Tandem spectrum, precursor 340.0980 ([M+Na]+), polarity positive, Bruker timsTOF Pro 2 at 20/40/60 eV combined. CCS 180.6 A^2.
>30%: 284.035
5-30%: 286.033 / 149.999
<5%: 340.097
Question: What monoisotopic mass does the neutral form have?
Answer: 317.1086
Question: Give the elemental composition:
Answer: C17H19NO3S
Question: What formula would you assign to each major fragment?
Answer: 284.035 C13H11NNaO3S+, 149.999 C5H5NNaOS+
Question: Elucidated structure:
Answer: CC(C)(C)OC(=O)C(NC(=O)c1cccs1)c1ccccc1
